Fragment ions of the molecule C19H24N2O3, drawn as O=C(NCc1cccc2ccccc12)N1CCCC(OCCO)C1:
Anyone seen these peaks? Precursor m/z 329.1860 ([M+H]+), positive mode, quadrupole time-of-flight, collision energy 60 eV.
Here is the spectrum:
84.0816 26 C5H10N+
115.0547 36
141.0703 100 C11H9+
